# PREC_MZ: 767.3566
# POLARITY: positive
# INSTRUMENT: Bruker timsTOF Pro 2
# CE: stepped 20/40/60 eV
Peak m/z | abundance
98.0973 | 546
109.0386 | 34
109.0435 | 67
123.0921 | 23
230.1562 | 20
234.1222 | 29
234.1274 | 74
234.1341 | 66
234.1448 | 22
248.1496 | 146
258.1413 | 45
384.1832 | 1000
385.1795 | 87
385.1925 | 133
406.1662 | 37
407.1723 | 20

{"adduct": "[2M+H]+", "formula": "C20H22FN5O2", "smiles": "Cn1cc(-c2nc(C3CCCCCN3C(=O)Cc3ccccc3F)no2)cn1", "name": "2-(2-fluorophenyl)-1-{2-[5-(1-methyl-1H-pyrazol-4-yl)-1,2,4-oxadiazol-3-yl]azepan-1-yl}ethan-1-one"}
